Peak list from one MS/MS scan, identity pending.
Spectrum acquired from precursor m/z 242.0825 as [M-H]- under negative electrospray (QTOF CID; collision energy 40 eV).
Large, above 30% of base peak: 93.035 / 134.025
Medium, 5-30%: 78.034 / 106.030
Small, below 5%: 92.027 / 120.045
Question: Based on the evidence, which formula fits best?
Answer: C14H13NO3
Question: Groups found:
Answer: phenol; carbamate; benzene ring
Question: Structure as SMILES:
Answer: CN(C(=O)Oc1ccccc1)c1ccc(O)cc1
Question: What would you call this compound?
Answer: phenyl N-(4-hydroxyphenyl)-N-methylcarbamate
